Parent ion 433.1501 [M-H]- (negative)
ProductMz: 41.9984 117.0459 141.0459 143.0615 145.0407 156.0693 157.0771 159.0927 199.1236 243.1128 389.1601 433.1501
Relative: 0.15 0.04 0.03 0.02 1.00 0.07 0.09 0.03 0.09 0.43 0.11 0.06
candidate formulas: C21H21F3N4O3 (+1.8 ppm), C23H22N4O5 (-3.8 ppm), C15H22F3N8O2P (+4.2 ppm); 106 CHNOPSFCl formulas within 5 ppm
formula: C23H22N4O5
fragments: 389.1601 C22H21N4O3-, 243.1128 C14H15N2O2-, 199.1236 C13H15N2-, 157.0771 C10H9N2-, 156.0693 C10H8N2-, 145.0407 C8H5N2O-, 117.0459 C7H5N2-, 41.9984 CNO-
neutral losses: CO2 (carbon dioxide) to 389.1601
class: Diazanaphthalenes / Benzodiazines
name: Tryptoquivaline Q
smiles: c12ccccc1C(O)(CC(C(=O)O)n1cnc3ccccc3c1=O)C1NC(C)(C)C(=O)N21
instrument: Orbitrap ID-X, MSn scans merged into one pseudo-MS2
collision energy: NCE 20/30/40/60 merged
